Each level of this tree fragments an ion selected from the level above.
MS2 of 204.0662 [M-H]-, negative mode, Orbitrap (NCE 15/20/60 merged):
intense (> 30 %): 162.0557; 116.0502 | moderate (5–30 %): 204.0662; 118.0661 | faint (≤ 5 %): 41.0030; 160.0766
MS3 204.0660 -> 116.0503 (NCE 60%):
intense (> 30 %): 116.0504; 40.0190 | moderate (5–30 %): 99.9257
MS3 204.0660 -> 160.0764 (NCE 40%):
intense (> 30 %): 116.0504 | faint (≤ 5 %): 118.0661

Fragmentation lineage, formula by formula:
C11H10NO3- -(C3H4O3)-> C8H6N-
C11H10NO3- -(CO2)-> C10H10NO-
formula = C11H11NO3
smiles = c1ccc2c(c1)CC(C(=O)O)N2C(C)=O
